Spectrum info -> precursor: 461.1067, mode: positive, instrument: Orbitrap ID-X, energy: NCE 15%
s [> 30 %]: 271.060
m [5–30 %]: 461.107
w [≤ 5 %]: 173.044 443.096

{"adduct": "[M+H]+", "candidate_formulas": "C20H16N10S2 (-1.4 ppm), C11H21F5N6O4S2 (+1.8 ppm), C22H20O11 (-2.5 ppm), C22H22ClF4O2P (+2.6 ppm), C21H21ClN4O4S (+4.8 ppm); 198 CHNOPSFCl formulas within 5 ppm", "formula": "C22H20O11", "fragments": "271.060 C15H11O5+; 173.044 C7H9O5+", "class": "Phenylpropanoids and polyketides / Flavonoids", "np_class": "Shikimates and Phenylpropanoids / Flavonoids", "smiles": "COC(=O)C1OC(Oc2cc3oc(-c4ccccc4)cc(=O)c3c(O)c2O)C(O)C(O)C1O", "name": "Baicalin methyl ester", "main_genus": "Scutellaria"}
